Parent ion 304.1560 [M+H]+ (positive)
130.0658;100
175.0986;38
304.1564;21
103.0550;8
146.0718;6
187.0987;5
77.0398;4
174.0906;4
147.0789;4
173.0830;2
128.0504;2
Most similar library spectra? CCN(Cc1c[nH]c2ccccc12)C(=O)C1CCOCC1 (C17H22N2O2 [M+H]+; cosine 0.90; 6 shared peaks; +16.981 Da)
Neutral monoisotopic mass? 303.1484
MolecularFormula: C18H17N5
Give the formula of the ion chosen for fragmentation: C18H18N5+
Structure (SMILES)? Cn1cnnc1-c1cccc(NCc2cccc3cc[nH]c23)c1
What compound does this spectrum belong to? N-[(1H-indol-7-yl)methyl]-3-(4-methyl-4H-1,2,4-triazol-3-yl)aniline
MS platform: Bruker timsTOF Pro 2
Energy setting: stepped 20/40/60 eV
Collision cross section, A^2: 167.8
